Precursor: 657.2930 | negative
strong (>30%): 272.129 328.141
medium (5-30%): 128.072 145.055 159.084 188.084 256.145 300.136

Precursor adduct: [2M-H]-. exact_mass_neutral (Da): 329.1488. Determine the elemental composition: C16H19N5O3. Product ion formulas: 328.141 C16H18N5O3-, 128.072 C6H10NO2-. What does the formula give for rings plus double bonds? 10. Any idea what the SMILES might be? n1(C(C)C(=O)N2CCC(C)(C(=O)O)C2)nnc(-c2ccccc2)n1. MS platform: Bruker timsTOF Pro 2. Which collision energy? stepped 20/40/60 eV. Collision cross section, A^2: 268.7.
